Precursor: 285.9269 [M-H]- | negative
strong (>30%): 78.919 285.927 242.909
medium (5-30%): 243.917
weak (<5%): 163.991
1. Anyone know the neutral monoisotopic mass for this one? 286.9349
2. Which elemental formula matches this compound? C10H7BrClNO2
3. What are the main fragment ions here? 243.917 C8H4BrClNO-; 242.909 C8H3BrClNO-; 78.919 Br-
4. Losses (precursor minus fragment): C2H2O (ketene) to 243.917
5. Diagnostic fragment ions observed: 78.919 = bromide
6. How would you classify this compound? Indoles
7. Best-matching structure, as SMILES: CC(=O)Oc1c[nH]c2ccc(Br)c(Cl)c12
8. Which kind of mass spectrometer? Orbitrap ID-X
9. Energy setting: NCE 20/30/60 merged
